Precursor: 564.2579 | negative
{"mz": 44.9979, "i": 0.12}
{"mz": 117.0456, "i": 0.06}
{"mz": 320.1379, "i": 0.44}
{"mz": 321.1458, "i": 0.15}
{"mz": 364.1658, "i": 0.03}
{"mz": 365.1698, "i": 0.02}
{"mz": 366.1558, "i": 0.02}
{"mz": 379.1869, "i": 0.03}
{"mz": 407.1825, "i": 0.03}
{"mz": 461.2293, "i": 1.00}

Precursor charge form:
[M+HCOO]-
neutral_monoisotopic_mass:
519.2594
Suggest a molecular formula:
C27H33N7O4
Best-matching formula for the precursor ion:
C28H34N7O6-
Annotated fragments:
461.2293 C25H29N6O3-; 407.1825 C21H23N6O3-; 117.0456 C7H5N2-; 44.9979 CHO2-
Is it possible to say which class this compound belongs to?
N-phenylureas
SMILES:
CNC(=O)Nc1ccc(-c2nc(N3CC4CCC(C3)O4)c3cnn(C4CCC5(CC4)OCCO5)c3n2)cc1
Instrument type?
Orbitrap ID-X
Which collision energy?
NCE 60%
